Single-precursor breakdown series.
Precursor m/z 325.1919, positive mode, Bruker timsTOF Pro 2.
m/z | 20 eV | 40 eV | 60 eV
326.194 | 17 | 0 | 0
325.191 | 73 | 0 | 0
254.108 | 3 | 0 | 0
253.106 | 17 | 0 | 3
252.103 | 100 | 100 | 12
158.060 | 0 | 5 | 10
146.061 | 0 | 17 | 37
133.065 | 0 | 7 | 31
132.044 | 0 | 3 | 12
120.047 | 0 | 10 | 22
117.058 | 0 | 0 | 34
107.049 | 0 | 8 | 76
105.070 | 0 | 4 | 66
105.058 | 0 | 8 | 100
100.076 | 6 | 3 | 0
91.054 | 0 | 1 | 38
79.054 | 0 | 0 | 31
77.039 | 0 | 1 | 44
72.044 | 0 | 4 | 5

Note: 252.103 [C16H14NO2+] is the top peak at low CE, replaced by 105.058 [C7H7N+] once the energy is high.
Adduct	[M+H]+
Fragments	252.103 C16H14NO2+, 158.060 C10H8NO+, 146.061 C9H8NO+, 133.065 C9H9O+, 132.044 C8H6NO+, 120.047 C7H6NO+, 117.058 C8H7N+, 107.049 C7H7O+
Formula	C20H24N2O2
Smiles	CCN(CC)C(=O)c1ccc(NCC2Cc3ccccc3O2)cc1
